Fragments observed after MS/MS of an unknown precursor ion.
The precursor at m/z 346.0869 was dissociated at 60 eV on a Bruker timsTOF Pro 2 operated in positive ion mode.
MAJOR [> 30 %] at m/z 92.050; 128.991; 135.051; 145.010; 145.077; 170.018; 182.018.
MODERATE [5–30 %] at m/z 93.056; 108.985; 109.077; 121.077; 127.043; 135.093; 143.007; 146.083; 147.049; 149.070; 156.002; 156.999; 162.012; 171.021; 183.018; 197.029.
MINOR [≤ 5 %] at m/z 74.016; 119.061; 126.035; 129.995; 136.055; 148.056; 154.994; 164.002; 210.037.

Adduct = [M+H]+
Precursor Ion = C16H14ClFN5O+
Fragments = 128.991 C6H3ClF+
Formula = C16H13ClFN5O
Groups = amide, benzene ring, pyridine, aryl fluoride, aryl chloride
Smiles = n1ccc(C)cc1NC(=O)c1nnn(-c2ccc(Cl)cc2F)c1C
